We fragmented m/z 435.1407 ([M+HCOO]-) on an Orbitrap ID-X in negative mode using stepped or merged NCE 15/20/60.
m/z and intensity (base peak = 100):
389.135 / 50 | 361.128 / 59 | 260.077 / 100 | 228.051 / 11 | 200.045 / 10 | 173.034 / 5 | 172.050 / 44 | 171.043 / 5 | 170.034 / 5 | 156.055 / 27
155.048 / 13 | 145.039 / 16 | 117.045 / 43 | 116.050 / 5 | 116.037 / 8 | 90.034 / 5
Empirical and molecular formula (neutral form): C20H18N6O3. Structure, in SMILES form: COC(=O)C(Cc1c[nH]c2ccccc12)NC(=O)c1ccc(-n2cnnn2)cc1.
